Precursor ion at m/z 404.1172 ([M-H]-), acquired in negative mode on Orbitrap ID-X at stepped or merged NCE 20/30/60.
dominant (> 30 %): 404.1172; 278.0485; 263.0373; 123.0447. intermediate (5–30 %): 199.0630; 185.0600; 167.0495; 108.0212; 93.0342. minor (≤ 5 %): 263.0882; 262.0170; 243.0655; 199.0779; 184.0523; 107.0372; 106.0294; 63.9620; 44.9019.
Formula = C20H23NO6S
Smiles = COc1ccccc1Oc1ccc(S(=O)(=O)NC2(C(=O)O)CCCCC2)cc1
